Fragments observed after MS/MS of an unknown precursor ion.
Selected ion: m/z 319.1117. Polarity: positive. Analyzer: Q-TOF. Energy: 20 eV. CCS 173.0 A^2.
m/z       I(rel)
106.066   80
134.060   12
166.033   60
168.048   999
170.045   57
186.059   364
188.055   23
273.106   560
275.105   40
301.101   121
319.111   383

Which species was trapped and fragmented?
[M+H]+
What's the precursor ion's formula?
C16H19N2O3S+
Candidate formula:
C16H18N2O3S
Structure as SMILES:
c1(CC(C)C)nc(C(=O)Nc2cccc(CC(=O)O)c2)cs1
